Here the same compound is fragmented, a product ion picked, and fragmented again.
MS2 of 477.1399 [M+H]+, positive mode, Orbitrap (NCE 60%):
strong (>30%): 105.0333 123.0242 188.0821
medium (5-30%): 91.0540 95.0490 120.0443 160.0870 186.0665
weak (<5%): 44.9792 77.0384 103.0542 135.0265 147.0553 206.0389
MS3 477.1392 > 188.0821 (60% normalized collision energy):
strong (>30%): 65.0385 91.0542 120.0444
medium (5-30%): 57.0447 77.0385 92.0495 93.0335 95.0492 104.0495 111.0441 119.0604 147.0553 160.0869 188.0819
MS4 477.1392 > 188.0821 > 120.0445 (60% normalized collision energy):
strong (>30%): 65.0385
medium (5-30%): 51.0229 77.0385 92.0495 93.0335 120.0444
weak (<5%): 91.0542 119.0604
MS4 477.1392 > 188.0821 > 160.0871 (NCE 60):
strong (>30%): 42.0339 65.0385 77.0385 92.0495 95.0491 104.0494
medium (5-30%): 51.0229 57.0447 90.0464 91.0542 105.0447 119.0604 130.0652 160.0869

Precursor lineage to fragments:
C25H22FN4O3S+ -(C15H12FNO2S)-> C10H10N3O+ -(C3H4N2)-> C7H6NO+
C25H22FN4O3S+ -(C15H12FNO2S)-> C10H10N3O+ -(CO)-> C9H10N3+
Question: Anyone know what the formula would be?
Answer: C25H21FN4O3S
Question: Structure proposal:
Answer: COc1ccccc1-n1c(CNC(=O)c2ccccc2F)nnc1SCC(=O)c1ccccc1
